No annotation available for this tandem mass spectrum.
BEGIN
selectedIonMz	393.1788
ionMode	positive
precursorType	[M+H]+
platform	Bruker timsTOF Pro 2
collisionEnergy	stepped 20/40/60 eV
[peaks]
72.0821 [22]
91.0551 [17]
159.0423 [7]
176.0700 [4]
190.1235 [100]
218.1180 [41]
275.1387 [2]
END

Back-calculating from [M+H]+, 393.1788 - 1.0073 yields a neutral mass of 392.1715 Da.
Mass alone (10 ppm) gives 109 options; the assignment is C21H23F3N2O2, error +0.9 ppm, RDBE 10.
So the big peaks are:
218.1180 C13H16NO2+, loss of C8H8F3N
176.0700 C10H10NO2+, loss of C11H14F3N
159.0423 C8H6F3+, loss of C13H18N2O2
72.0821 C4H10N+, loss of C17H14F3NO2; valine immonium
Thus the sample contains 3-methyl-2-(2-phenylacetamido)-N-{[3-(trifluoromethyl)phenyl]methyl}butanamide (C21H23F3N2O2), drawn as CC(C)C(NC(=O)Cc1ccccc1)C(=O)NCc1cccc(C(F)(F)F)c1.
